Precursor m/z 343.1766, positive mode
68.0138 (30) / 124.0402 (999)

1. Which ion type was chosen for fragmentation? [M+H]+
2. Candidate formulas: C18H22N4O3 (+0.4 ppm), C10H24ClFN8O2 (-0.5 ppm), C13H28F2N4S2 (-8.8 ppm); 48 CHNOPSFCl formulas within 10 ppm
3. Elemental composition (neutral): C18H22N4O3
4. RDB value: 10
5. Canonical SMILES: CCc1ocnc1C(=O)N1CC2CCCC2(c2nnc(C3CC3)o2)C1
6. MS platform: Bruker timsTOF Pro 2
7. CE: 60 eV
8. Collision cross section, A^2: 181.9
